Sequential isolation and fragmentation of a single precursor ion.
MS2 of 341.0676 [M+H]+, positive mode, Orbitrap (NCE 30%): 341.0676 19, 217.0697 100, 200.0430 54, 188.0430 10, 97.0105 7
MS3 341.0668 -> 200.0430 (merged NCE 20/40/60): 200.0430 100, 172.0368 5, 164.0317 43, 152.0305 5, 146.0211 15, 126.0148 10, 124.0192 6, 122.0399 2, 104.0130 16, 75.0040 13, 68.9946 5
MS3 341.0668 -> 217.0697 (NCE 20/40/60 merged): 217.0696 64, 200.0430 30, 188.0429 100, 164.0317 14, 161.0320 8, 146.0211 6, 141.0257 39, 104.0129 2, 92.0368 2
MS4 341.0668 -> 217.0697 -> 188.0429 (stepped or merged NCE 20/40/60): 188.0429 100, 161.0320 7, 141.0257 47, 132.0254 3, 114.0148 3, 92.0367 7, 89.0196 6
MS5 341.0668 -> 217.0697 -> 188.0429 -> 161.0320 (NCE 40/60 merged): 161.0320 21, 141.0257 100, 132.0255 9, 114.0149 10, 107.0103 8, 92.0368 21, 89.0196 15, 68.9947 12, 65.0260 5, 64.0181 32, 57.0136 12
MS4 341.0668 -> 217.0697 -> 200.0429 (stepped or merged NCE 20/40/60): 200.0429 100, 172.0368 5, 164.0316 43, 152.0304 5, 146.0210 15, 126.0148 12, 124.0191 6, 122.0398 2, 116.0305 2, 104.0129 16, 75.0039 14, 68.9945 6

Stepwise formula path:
C14H12F3N4OS+ -(C6H7NOS)-> C8H5F3N3+
C14H12F3N4OS+ -(C6H4OS)-> C8H8F3N4+ -(CH3N)-> C7H5F3N3+ -(CHN)-> C6H4F3N2+
C14H12F3N4OS+ -(C6H4OS)-> C8H8F3N4+ -(H3N)-> C8H5F3N3+
What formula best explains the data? C14H11F3N4OS. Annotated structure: C(NC(=O)Cc1ccsc1)c1nnc2cc(C(F)(F)F)ccn12.
